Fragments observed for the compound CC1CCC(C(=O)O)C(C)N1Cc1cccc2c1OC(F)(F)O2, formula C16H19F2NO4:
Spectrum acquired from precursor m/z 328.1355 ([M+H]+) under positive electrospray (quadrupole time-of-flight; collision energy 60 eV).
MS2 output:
Product m/z;Relative intensity
77.0390;0.67
105.0339;1.00
171.0256;0.54
